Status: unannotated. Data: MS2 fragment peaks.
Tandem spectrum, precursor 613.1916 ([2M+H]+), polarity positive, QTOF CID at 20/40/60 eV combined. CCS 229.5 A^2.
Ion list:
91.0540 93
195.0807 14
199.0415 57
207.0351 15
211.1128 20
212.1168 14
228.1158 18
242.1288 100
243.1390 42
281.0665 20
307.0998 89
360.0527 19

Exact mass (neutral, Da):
306.0926
Elemental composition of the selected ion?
C32H37O8S2+
Formula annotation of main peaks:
307.0998 C16H19O4S+, 199.0415 C9H11O3S+, 91.0540 C7H7+
Assign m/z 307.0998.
C16H19O4S+
Which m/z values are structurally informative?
91.0540 = benzyl/tropylium
Based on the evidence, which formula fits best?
C16H18O4S
What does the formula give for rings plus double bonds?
8
Substructures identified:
methoxy; benzene ring
Structure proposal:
COc1cc(C)c(S(=O)(=O)Cc2ccccc2)cc1OC
